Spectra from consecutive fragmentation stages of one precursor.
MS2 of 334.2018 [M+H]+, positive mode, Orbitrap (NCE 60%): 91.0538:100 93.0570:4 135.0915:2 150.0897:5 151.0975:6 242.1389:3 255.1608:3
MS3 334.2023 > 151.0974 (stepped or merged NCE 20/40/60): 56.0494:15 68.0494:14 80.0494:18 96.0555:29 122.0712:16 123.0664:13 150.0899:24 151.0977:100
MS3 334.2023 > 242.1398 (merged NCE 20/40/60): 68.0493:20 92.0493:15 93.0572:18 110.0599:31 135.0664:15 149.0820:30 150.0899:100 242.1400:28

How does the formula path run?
C20H24N5+ -(C13H13N)-> C7H11N4+
C20H24N5+ -(C7H8)-> C13H16N5+
Provide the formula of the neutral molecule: C20H23N5. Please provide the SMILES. c1(Cn2cnnc2C2CCCN(Cc3ccccn3)C2)ccccc1.
